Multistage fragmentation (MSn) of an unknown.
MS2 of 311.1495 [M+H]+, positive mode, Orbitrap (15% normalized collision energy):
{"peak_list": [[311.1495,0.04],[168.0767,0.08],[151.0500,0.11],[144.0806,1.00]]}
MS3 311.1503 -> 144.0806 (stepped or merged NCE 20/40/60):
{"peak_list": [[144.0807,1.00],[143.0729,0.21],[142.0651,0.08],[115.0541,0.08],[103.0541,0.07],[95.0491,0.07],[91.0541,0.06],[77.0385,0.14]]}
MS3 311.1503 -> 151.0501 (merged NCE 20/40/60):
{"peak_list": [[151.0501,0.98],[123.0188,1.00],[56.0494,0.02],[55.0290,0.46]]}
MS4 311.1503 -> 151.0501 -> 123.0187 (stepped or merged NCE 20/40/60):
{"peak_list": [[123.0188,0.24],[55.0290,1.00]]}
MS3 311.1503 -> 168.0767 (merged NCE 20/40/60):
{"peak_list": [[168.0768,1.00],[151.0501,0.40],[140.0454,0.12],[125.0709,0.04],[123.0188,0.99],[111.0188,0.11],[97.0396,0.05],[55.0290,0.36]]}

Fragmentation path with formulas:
C17H19N4O2+ -(C7H9N3O2)-> C10H10N+
C17H19N4O2+ -(C10H12N2)-> C7H7N2O2+ -(C2H4)-> C5H3N2O2+
C17H19N4O2+ -(C10H9N)-> C7H10N3O2+
1. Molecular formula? C17H18N4O2
2. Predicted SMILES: Cc1cc2cc(CNC(=O)c3cnn4c3OCCC4)ccc2[nH]1
